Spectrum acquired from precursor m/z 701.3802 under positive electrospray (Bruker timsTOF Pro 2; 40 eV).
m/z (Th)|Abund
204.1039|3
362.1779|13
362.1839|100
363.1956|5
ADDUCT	[2M+Na]+
FORMULA	C20H25N3O2
SMILES	CCCn1nc(C)c(C(=O)NC(C)c2oc3ccccc3c2C)c1C
